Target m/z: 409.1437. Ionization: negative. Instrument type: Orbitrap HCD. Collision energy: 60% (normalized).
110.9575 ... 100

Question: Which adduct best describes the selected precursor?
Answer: [M-H]-
Question: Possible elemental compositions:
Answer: C22H23ClN4O2 (+0.1 ppm), C17H28F2N2O3S2 (+0.1 ppm), C13H24F5N4O3P (+0.9 ppm), C19H24ClFN4O3 (-2.7 ppm), C18H16F2N10 (-4.3 ppm); 91 CHNOPSFCl formulas within 5 ppm
Question: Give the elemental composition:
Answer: C22H23ClN4O2
